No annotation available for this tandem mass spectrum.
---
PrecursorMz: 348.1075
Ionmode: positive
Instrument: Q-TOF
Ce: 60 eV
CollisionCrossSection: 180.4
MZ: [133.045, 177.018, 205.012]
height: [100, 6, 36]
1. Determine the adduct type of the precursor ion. [M+H]+
2. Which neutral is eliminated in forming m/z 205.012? C7H13NO2
3. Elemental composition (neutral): C18H18FNO3S
4. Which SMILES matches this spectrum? O=C(c1ccc(-c2ccc(F)cc2)s1)N1CCOCC12CCOC2
5. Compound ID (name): 6-[5-(4-fluorophenyl)thiophene-2-carbonyl]-2,9-dioxa-6-azaspiro[4.5]decane
